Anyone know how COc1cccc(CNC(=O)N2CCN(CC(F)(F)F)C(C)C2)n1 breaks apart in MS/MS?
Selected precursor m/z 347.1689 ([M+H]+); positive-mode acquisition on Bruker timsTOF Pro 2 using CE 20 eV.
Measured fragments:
above 30% of base peak: m/z 165.0664
5-30%: m/z 122.0604	183.1108	347.1694
Ion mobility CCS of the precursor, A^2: 178.6
